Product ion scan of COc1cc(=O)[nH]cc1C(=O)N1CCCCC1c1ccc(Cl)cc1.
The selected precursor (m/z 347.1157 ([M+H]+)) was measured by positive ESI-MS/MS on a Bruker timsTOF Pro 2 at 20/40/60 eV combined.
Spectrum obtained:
mass = { 347.117, 152.035, 194.074, 125.018, 154.050, 151.032, 136.040, 115.055, 116.063, 129.070, 108.045 };
RelativeIntensity = { 1000, 185, 132, 127, 111, 63, 48, 37, 35, 33, 30 };
assignment = ["C18H20ClN2O3+", "C7H6NO3+", "C11H13ClN+", "C7H6Cl+", "C7H8NO3+", "C9H8Cl+", "C7H6NO2+", "C9H7+", "C9H8+", "C10H9+", "C6H6NO+"]
Ion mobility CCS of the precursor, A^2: 183.0
